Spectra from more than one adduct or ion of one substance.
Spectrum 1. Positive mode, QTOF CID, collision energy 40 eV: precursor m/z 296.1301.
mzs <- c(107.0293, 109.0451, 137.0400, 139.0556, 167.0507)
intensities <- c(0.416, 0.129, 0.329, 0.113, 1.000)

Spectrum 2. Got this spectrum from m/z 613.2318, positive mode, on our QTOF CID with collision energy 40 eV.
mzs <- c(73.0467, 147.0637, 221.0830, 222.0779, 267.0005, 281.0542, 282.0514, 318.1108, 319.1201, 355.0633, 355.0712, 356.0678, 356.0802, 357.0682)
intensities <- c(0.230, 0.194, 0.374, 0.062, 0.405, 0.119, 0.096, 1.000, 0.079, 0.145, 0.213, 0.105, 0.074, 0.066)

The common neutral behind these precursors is 295.1228 from 296.1301 as [M+H]+, 295.1213 from 613.2318 as [2M+Na]+.
Formula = C15H18FNO4
Fragments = from the [2M+Na]+ precursor, 318.1108 C15H18FNNaO4+
Smiles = c1cc(F)c(COC)cc1C(=O)N1CCC(C)(C(=O)O)C1
